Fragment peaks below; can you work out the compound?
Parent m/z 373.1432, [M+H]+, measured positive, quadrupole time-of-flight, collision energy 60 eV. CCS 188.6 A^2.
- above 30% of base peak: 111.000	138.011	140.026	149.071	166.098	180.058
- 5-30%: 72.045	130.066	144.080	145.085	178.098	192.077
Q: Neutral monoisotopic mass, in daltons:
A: 372.1353
Q: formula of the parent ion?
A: C19H22ClN4O2+
Q: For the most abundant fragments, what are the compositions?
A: 180.058 C10H11ClN+; 166.098 C8H12N3O+; 149.071 C8H9N2O+; 138.011 C7H5ClN+; 111.000 C6H4Cl+
Q: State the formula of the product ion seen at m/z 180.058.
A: C10H11ClN+
Q: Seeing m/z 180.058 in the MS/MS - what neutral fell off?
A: C9H11N3O2
Q: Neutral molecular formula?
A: C19H21ClN4O2
Q: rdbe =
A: 11
Q: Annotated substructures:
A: amide; aniline nitrogen; benzene ring; pyridine; pyrrolidine; aryl chloride
Q: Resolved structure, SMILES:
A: CN(C)C(=O)c1ccnc(NC(=O)C2CCN(c3ccccc3Cl)C2)c1
